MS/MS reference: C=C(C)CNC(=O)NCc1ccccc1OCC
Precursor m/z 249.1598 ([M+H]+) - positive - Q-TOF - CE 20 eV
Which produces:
# MZ	int
91.054	9
107.086	7
135.081	100
189.128	8
249.160	14
Collision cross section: 155.6
